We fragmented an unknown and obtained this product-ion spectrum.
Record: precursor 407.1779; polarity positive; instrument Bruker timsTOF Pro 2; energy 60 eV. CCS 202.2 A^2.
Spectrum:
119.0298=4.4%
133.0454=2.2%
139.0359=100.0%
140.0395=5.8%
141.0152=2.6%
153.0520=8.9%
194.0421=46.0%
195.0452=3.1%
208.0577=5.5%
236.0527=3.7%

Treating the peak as [M+H]+ leaves a neutral of 407.1779 - 1.0073 = 406.1706 Da.
Taking C21H24F2N2O4 from the 138 candidates at 10 ppm (+0.5 ppm error, RDBE 10).
The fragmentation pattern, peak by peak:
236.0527 C12H8F2NO2+, loss of C9H17NO2
208.0577 C11H8F2NO+, loss of C10H17NO3
194.0421 C10H6F2NO+, loss of C11H19NO3
Correct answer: CC1CN(C(=O)CCc2ncc(-c3ccc(F)cc3F)o2)CC2(CCOCC2)O1 with formula C21H24F2N2O4
